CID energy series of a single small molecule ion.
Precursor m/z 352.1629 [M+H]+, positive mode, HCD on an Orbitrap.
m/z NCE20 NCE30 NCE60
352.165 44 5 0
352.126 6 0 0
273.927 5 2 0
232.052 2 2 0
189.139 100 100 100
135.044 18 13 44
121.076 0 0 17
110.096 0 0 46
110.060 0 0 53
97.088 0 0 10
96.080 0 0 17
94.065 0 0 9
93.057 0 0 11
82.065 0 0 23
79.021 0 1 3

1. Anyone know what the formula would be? C18H20F3N3O
2. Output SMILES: FC(F)(F)c1cccc(OCC2CCN(Cc3ccccn3)CC2)n1
